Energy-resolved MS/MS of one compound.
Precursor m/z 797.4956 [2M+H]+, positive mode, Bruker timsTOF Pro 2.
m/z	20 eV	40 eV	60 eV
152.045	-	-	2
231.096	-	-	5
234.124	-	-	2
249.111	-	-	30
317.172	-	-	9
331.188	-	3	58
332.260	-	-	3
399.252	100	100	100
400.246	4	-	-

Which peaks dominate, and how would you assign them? 331.188 C16H23N6O2+; 249.111 C10H13N6O2+. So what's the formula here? C21H30N6O2. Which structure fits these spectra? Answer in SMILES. Cc1c(NC(=O)c2cnn(CC(=O)NC3CCCCC3)c2)cnn1C1CCCC1.
